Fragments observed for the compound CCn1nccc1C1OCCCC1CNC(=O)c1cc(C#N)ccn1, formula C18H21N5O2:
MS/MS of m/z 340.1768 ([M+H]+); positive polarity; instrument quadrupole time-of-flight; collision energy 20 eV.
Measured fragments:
[97.065,47] "C6H9O+"; [160.051,99] "C8H6N3O+"; [181.134,712] "C10H17N2O+"; [193.134,999] "C11H17N2O+"; [322.168,31] "C18H20N5O+"; [340.177,770] "C18H22N5O2+"
CCS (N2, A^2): 185.2
